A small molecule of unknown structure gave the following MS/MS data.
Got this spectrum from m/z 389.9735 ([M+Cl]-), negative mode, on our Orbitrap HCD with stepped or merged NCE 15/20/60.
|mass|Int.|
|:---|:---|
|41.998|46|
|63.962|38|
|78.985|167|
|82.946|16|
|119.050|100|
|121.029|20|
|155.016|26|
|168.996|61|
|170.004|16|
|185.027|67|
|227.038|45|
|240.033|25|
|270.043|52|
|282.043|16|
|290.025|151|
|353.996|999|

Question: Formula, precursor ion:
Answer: C12H15Cl3NO5S-
Question: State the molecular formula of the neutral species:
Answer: C12H15Cl2NO5S
Question: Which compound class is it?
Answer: Benzenesulfonyl compounds
Question: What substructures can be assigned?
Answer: amide, sulfone, alcohol, benzene ring
Question: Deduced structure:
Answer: CS(=O)(=O)c1ccc(C(O)C(CO)NC(=O)C(Cl)Cl)cc1
Question: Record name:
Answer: thiamphenicol
